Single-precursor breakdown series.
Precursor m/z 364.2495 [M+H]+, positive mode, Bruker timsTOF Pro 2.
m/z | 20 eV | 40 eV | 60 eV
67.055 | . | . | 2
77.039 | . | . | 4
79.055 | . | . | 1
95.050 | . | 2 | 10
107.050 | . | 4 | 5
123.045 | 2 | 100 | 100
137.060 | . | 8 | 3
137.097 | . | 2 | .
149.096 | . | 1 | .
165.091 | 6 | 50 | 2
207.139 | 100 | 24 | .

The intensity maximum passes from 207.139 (C13H19O2+) at low energy to 123.045 (C7H7O2+) at high energy.
1. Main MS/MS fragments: 207.139 C13H19O2+, 165.091 C10H13O2+, 123.045 C7H7O2+
2. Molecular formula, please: C21H33NO4
3. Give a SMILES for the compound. CCCOc1ccc(CN2CCOC3(CCOCC3)C2)c(OCCC)c1
